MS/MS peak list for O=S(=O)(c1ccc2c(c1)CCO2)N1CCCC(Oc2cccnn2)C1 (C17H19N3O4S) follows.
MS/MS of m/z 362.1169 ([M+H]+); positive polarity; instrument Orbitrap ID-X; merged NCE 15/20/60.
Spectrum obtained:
- large [> 30 %]: 147.0551 [C8H7N2O+], 266.0850 [C13H16NO3S+]
- medium [5–30 %]: 91.0539 [C7H7+], 135.0439, 137.0596, 183.0113 [C8H7O3S+], 212.0378 [C9H10NO3S+]
- small [≤ 5 %]: 82.0649 [C5H8N+]
